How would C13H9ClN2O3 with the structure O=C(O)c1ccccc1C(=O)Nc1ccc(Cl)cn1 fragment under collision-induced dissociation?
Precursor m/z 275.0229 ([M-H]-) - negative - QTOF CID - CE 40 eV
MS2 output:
MZ = { 77.040, 89.998, 117.008, 127.007, 127.990, 152.986, 195.056, 203.038, 231.033 };
ab = { 57, 70, 243, 999, 276, 813, 44, 23, 486 };
assignment = ["C6H5-", "", "C6HN2O-", "C5H4ClN2-", "", "C6H2ClN2O-", "C12H7N2O-", "C11H8ClN2-", "C12H8ClN2O-"]
Collision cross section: 158.3
